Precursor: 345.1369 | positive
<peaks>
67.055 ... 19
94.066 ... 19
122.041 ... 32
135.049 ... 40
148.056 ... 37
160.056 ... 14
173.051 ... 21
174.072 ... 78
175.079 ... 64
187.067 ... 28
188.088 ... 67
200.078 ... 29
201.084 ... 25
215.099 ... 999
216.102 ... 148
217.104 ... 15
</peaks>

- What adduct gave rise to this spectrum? [M+H]+
- Formula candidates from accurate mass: C9H19ClF2N8O2 (+2.5 ppm), C17H17FN4O3 (+3.4 ppm), C11H26Cl2N6S (-6.0 ppm), C12H15F3N8O (-7.2 ppm); 71 CHNOPSFCl formulas within 10 ppm
- Top-ranked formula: C17H17FN4O3
- Label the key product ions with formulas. 215.099 C13H12FN2+
- Putative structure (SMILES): COCc1nn(Cc2nn(-c3ccc(F)cc3)c3c2CCC3)c(=O)o1
- Instrument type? Bruker timsTOF Pro 2
- CE: 40 eV
- CCS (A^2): 183.0
